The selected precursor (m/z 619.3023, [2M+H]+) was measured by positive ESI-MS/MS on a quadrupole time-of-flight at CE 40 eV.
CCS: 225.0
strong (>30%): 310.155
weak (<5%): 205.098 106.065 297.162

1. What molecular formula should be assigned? C18H19N3O2
2. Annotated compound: N-[(6-methylpyridin-3-yl)methyl]-5-oxo-1-phenylpyrrolidine-3-carboxamide
3. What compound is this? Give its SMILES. Cc1ccc(CNC(=O)C2CC(=O)N(c3ccccc3)C2)cn1
